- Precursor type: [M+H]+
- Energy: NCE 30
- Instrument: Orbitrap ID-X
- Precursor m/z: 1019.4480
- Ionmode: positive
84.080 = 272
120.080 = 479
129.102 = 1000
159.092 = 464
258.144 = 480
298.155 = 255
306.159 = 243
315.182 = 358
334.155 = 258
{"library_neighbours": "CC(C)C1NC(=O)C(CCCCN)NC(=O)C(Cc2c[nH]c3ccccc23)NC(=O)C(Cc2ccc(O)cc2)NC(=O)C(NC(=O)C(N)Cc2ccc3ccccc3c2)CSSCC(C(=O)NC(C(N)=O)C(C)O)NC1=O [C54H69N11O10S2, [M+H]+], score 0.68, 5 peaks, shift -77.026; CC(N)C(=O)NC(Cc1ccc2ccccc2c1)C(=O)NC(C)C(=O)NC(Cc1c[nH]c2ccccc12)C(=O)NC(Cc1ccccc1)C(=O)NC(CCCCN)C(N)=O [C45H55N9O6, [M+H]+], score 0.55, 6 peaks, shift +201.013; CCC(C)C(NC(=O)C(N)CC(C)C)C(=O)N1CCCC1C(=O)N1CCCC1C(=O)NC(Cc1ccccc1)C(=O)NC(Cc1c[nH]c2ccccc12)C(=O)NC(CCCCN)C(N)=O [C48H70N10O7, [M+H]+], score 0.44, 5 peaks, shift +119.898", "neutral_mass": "1018.4405", "formula": "C49H66N10O10S2", "fragments": "159.092 C10H11N2+, 120.080 C8H10N+", "diagnostic_ions": "159.092 = tryptophan immonium; 120.080 = phenylalanine immonium", "class": "Organic acids and derivatives > Carboxylic acids and derivatives > Amino acids, peptides, and analogues", "groups": "amide; lactam; alcohol; primary amine; benzene ring; indole", "smiles": "CC(O)C(CO)NC(=O)C1CSSCC(NC(=O)C(N)Cc2ccccc2)C(=O)NC(Cc2ccccc2)C(=O)NC(Cc2c[nH]c3ccccc23)C(=O)NC(CCCCN)C(=O)NC(C(C)O)C(=O)N1", "name": "Octreotide"}
